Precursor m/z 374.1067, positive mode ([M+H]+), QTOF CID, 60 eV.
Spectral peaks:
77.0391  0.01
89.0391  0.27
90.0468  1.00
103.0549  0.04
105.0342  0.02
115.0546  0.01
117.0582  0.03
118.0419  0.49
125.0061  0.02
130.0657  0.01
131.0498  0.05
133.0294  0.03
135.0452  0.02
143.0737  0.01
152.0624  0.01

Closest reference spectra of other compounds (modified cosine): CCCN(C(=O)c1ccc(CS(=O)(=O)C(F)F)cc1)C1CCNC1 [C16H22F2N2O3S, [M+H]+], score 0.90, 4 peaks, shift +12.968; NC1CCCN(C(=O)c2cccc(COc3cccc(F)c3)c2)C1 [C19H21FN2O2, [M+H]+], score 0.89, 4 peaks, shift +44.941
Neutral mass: 373.0984
Give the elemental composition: C19H19NO5S
Any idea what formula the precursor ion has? C19H20NO5S+
What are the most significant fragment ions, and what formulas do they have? 131.0498 C9H7O+; 118.0419 C8H6O+; 117.0582 C8H7N+; 103.0549 C8H7+; 90.0468 C7H6+; 89.0391 C7H5+
Substructure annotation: carboxylic acid; amide; sulfone; benzene ring
Any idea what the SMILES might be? O=C(NC1CC(C(=O)O)C1)c1cccc(CS(=O)(=O)c2ccccc2)c1
